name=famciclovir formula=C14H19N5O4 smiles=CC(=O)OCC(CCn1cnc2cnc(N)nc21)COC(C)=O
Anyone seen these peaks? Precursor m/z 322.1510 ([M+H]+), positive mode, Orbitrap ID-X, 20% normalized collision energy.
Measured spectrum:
peaks = [(322.1506, 999), (262.1293, 299), (136.0617, 287), (280.1401, 259), (145.0858, 131), (202.1085, 97), (85.0646, 51), (187.0964, 40)]
